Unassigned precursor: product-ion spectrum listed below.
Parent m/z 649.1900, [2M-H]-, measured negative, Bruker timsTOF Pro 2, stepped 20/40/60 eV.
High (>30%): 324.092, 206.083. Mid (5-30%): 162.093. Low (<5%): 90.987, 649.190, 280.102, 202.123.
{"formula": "C15H19NO5S", "name": "3-[(1,1-dioxo-1lambda6-thiolan-3-yl)(propyl)carbamoyl]benzoic acid", "smiles": "O=S1(=O)CCC(N(CCC)C(=O)c2cccc(C(=O)O)c2)C1"}
